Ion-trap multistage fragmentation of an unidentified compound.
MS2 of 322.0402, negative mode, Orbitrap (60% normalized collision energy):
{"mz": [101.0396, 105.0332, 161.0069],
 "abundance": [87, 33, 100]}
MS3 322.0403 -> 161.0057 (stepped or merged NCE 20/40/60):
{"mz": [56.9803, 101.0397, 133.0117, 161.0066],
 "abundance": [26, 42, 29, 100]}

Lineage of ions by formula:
C15H8N5O2S- -(C6H3N5O)-> C9H5OS-
- How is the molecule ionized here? [M-H]-
- Best-fit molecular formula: C15H9N5O2S
- 2D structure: O=C(Nc1cccn2nnnc12)c1cc2ccccc2c(=O)s1
